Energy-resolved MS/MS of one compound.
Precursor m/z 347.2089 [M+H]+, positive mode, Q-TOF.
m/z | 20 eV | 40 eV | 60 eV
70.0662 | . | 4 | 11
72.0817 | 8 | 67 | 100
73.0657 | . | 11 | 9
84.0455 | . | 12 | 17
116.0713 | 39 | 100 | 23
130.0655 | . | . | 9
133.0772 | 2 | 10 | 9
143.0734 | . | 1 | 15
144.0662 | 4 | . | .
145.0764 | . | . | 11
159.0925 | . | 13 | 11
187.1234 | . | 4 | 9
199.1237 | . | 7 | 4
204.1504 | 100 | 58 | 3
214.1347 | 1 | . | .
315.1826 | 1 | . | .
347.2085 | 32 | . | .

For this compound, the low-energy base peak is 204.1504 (C12H18N3+) and the high-energy base peak is 72.0817 (C4H10N+).
Product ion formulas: 204.1504 C12H18N3+; 159.0925 C10H11N2+; 145.0764 C9H9N2+; 143.0734 C10H9N+; 116.0713 C5H10NO2+; 84.0455 C4H6NO+; 73.0657 C4H9O+; 72.0817 C4H10N+. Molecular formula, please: C18H26N4O3. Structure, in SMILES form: COC(=O)NC(C)(C)C(=O)Nc1ccc2c(ccn2CCN(C)C)c1.
